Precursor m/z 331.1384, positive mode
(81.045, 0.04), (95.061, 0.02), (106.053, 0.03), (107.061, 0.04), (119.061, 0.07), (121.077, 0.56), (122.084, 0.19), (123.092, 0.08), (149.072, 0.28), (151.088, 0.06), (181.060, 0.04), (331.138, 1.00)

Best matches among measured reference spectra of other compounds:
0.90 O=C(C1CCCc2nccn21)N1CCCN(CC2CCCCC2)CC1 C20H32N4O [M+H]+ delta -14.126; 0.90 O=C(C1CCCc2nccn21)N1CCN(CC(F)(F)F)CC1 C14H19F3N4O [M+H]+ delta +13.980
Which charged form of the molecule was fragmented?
[M+H]+
Q: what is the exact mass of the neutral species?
330.1304
Formula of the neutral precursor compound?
C14H17F3N4O2
Precursor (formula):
C14H18F3N4O2+
Exercise: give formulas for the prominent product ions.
123.092 C7H11N2+; 122.084 C7H10N2+; 81.045 C4H5N2+
Which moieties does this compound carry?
amide, lactam, piperazine, imidazole, trifluoromethyl
Any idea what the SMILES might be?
c12nccn1C(C(=O)N1CCN(CC(F)(F)F)C(=O)C1)CCC2
Compound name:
4-{5H,6H,7H,8H-imidazo[1,2-a]pyridine-5-carbonyl}-1-(2,2,2-trifluoroethyl)piperazin-2-one
Which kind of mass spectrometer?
Bruker timsTOF Pro 2
CE:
40 eV
Collision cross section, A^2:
171.0
